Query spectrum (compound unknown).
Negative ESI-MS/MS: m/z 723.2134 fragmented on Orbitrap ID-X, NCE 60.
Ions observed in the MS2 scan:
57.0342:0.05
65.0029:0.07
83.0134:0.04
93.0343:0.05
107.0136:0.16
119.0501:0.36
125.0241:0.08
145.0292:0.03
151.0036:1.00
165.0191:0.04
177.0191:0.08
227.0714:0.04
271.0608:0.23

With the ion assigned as [M-H]-, the free molecule has mass 723.2134 + 1.0073 = 724.2207.
Candidates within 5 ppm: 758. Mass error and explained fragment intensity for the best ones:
C28H41ClN4O16 +0.1 ppm, 100%
C39H42Cl2O9 +0.1 ppm, 100%
C33H40O18 -1.1 ppm, 100%
Coverage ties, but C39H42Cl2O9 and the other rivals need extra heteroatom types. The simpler C33H40O18 is right (-1.1 ppm; RDBE 14).
Explaining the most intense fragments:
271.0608 C15H11O5-, loss of C18H28O13
177.0191 C9H5O4-, loss of C24H34O14
151.0036 C7H3O4-, loss of C26H36O14
125.0241 C6H5O3-, loss of C27H34O15
119.0501 C8H7O-, loss of C25H32O17
107.0136 C6H3O2-, loss of C27H36O16
93.0343 C6H5O-, loss of C27H34O17
65.0029 C4HO-, loss of C29H38O17
57.0342 C3H5O-, loss of C30H34O17
Structural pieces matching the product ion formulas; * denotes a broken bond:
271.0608 *Oc1cc(O)c2c(c1)OC(c1ccc(O)cc1)CC2=O
177.0191 *Oc1cc(O)c2c(c1)OC(*)CC2=O
119.0501 *CC(*)c1ccc(O)cc1
93.0343 *c1ccc(O)cc1
Structure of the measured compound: Melitidin, C33H40O18, CC1OC(OC2C(Oc3cc(O)c4c(c3)OC(c3ccc(O)cc3)CC4=O)OC(COC(=O)CC(C)(O)CC(=O)O)C(O)C2O)C(O)C(O)C1O.
Natural-product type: Shikimates and Phenylpropanoids / Flavonoids
Organisms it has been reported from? Citrus reticulata, Citrus deliciosa
